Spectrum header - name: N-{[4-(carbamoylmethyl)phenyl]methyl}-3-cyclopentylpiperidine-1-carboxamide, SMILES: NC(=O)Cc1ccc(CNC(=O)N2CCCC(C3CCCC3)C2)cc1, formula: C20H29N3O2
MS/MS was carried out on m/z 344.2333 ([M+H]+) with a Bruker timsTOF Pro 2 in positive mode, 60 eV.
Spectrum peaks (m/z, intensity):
strong (>30%): 105.0704
medium (5-30%): 77.0386 79.0541 81.0698 95.0859 103.0551 131.0499 154.1600
Ion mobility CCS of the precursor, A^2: 190.9
